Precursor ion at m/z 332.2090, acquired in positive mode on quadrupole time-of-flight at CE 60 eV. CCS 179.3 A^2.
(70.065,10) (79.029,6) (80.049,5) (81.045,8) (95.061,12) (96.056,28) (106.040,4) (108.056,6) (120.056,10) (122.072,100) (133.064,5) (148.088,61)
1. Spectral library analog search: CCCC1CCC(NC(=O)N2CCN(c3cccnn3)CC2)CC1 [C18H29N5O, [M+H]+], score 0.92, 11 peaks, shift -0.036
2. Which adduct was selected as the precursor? [M+H]+
3. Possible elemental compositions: C14H26FN5O3 (-0.7 ppm), C17H25N5O2 (+2.7 ppm), C16H30ClN3O2 (-2.8 ppm), C11H27F2N5O4 (-4.2 ppm), C12H26ClN9 (+5.3 ppm); 16 CHNOPSFCl formulas within 10 ppm
4. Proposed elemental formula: C17H25N5O2
5. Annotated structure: O=C1C(N2CCN(c3cccnn3)CC2)CCN1C1CCOCC1
